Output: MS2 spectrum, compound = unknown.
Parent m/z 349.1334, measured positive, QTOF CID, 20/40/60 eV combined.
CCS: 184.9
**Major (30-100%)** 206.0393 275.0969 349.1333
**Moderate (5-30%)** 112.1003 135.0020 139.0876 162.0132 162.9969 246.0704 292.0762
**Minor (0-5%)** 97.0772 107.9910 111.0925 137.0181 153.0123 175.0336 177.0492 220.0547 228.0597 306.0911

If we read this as [M+H]+, the neutral should be 349.1334 - 1.0073 = 348.1261 Da.
Within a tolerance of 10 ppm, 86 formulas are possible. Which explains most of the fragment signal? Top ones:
C16H20N4O3S +1.5 ppm, 98%
C15H22ClFN2O4 +2.6 ppm, 96%
C14H22FN2O5P +3.1 ppm, 82%
C11H27Cl2N4O2P +3.6 ppm, 75%
C10H21N8O2PS +4.4 ppm, 98%
Candidate C16H20N4O3S preferred (+1.5 ppm, RDBE 9); candidates such as C10H21N8O2PS achieve the same coverage only with more heteroatom kinds.
Assign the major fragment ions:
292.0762 C13H14N3O3S+, loss of C3H7N
275.0969 C13H15N4OS+, loss of C3H6O2
246.0704 C12H12N3OS+, loss of C4H9NO2
206.0393 C9H8N3OS+, loss of C7H13NO2
162.9969 C7H3N2OS+, loss of C9H18N2O2
135.0020 C6H3N2S+, loss of C10H18N2O3
112.1003 C6H12N2+, loss of C10H9N2O3S
The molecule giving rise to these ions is COC(=O)CCN1CCN(C(=O)c2nc3cccnc3s2)CC1C (C16H20N4O3S).
